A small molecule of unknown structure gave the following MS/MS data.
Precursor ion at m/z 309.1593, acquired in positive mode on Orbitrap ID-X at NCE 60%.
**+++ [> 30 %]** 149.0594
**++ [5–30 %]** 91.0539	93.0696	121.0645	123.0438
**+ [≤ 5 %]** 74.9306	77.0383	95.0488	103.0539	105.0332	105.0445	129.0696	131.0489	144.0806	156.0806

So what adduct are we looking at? [M+H]+
What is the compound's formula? C19H20N2O2
Propose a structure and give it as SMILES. c1ccc2c(CCNCc3ccc4c(c3)OCCO4)c[nH]c2c1
Which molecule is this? N-(2,3-dihydro-1,4-benzodioxin-6-ylmethyl)-2-(1H-indol-3-yl)ethanamine
